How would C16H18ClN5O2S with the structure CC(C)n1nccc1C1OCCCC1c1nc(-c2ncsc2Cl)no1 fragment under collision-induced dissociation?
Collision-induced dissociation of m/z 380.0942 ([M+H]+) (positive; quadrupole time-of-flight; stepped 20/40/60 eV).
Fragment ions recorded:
strong (>30%): 380.0952 [C16H19ClN5O2S+] 338.0478 [C13H13ClN5O2S+] 133.0768 [C8H9N2+]
medium (5-30%): 161.0717 159.9737 [C4H3ClN3S+] 107.0615 106.0658 [C7H8N+] 81.0459 [C4H5N2+]
